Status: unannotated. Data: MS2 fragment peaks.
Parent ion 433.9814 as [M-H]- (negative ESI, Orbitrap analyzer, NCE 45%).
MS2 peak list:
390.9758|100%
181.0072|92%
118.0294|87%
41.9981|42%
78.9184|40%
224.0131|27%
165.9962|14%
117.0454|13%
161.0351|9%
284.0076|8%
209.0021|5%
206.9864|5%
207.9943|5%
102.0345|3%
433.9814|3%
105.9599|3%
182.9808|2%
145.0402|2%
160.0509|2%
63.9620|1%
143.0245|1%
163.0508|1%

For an [M-H]- ion, the uncharged species has mass 433.9814 + 1.0073 = 434.9887 Da.
Elemental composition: C17H14BrN3O4S, -0.4 ppm, RDBE 12.
The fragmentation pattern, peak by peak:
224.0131 C8H6N3O3S-, loss of C9H7BrO
209.0021 C8H5N2O3S-, loss of C9H8BrNO
207.9943 C8H4N2O3S-, loss of C9H9BrNO
206.9864 C8H3N2O3S-, loss of C9H10BrNO
181.0072 C7H5N2O2S-, loss of C10H8BrNO2
165.9962 C7H4NO2S-, loss of C10H9BrN2O2
117.0454 C7H5N2-, loss of C10H8BrNO4S
78.9184 Br-, loss of C17H13N3O4S; bromide
41.9981 CNO-, loss of C16H13BrN2O3S; cyanate
Fragment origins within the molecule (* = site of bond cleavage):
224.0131 *NS(=O)(=O)c1cccc(-c2nnco2)c1
209.0021 *S(=O)(=O)c1cccc(-c2nnco2)c1
207.9943 *S(=O)(=O)c1cccc(-c2nnco2)c1
206.9864 *S(=O)(=O)c1cccc(-c2nnco2)c1
Formula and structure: C17H14BrN3O4S; Cc1cc(Br)ccc1CC(=O)NS(=O)(=O)c1cccc(-c2nnco2)c1
